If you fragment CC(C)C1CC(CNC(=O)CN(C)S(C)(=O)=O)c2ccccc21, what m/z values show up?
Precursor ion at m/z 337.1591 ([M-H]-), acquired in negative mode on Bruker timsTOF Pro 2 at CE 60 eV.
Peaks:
[63.9632,100] [O2S-]
[78.9871,90] [CH3O2S-]
[87.0565,11] [C3H7N2O-]
Ion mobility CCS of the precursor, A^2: 183.6
